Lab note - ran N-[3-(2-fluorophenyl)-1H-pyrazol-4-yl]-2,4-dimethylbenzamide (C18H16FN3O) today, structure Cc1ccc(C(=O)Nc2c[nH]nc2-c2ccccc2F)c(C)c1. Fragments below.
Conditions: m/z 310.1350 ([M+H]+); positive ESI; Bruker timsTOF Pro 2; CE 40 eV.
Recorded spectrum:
[77.0398] 4 / [79.0552] 5 / [103.0554] 5 / [105.0706] 56 / [133.0658] 100 C9H9O+ / [186.0467] 6 C10H5FN3+ / [204.0573] 3 C10H7FN3O+
Collision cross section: 179.3
